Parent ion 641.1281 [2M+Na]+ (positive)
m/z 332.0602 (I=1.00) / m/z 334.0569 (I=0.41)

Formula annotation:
C14H16ClN3OS
Instrument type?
Bruker timsTOF Pro 2
CE:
stepped 20/40/60 eV
Collision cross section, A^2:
235.1
